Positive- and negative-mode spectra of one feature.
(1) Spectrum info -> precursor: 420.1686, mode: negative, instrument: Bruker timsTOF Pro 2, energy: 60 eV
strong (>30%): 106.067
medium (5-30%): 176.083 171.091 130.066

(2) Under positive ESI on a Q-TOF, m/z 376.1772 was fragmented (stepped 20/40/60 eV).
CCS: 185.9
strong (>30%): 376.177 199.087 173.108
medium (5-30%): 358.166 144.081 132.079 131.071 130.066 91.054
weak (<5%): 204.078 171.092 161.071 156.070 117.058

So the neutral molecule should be 375.1704 from 420.1686 as [M+HCOO]-, 375.1699 from 376.1772 as [M+H]+.
1. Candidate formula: C21H21N5O2
2. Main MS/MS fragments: from the [M+HCOO]- precursor, 176.083 C9H10N3O-; 171.091 C11H11N2-; 130.066 C9H8N-; 106.067 C7H8N-
3. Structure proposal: Cc1cccc(-n2ncc(C(=O)Nc3cccc(N4CCNC4=O)c3)c2C)c1
